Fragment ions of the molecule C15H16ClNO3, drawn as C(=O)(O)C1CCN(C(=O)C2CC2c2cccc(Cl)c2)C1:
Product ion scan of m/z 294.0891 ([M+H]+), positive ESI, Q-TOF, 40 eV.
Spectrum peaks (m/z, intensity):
98.060 [11]
115.055 [16]
116.064 [22]
143.049 [6]
144.057 [100]
151.032 [5]
161.016 [6]
179.026 [5]
CCS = 169.8
